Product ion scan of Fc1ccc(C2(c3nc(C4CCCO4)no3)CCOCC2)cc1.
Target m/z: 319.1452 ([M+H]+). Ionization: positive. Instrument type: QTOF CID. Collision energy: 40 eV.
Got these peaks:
71.0494 999
109.0453 428
135.0591 447
149.0761 345
185.0658 377
